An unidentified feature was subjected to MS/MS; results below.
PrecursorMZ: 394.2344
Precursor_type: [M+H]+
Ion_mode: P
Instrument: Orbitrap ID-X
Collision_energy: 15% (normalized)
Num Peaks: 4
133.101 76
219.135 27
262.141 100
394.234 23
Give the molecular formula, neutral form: C21H27N7O
2D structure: Cc1cc(C)cc(C(C)NC(=O)N2CCN(c3ncnc4c3cnn4C)CC2)c1
